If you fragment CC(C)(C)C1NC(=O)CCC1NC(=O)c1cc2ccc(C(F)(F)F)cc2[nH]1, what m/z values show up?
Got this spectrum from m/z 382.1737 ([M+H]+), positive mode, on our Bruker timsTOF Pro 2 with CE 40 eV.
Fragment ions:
strong (>30%): 212.032 [C10H5F3NO+]
medium (5-30%): 84.045 [C4H6NO+] 98.060 [C5H8NO+] 171.149 [C9H19N2O+] 154.123 [C9H16NO+]
weak (<5%): 186.053 [C9H7F3N+] 184.037 [C9H5F3N+] 109.101 [C8H13+] 95.086 [C7H11+] 101.071 [C4H9N2O+] 229.059 [C10H8F3N2O+] 157.026 83.061 [C4H7N2+]
Collision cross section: 198.8
